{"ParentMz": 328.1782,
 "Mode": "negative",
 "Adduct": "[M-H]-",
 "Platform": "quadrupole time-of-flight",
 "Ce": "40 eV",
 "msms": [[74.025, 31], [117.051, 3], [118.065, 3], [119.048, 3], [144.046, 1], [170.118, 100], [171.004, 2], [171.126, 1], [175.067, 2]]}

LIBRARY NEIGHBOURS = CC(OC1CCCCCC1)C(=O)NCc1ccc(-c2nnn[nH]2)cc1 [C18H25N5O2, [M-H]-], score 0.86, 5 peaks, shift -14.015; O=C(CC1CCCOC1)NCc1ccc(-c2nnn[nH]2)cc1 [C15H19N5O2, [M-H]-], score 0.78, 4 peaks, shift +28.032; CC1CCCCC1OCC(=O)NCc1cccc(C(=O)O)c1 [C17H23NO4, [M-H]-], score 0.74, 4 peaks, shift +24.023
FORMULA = C17H23N5O2
GROUPS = amide; benzene ring
SMILES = CC1CCCCC1OCC(=O)NCc1ccc(-c2nnn[nH]2)cc1
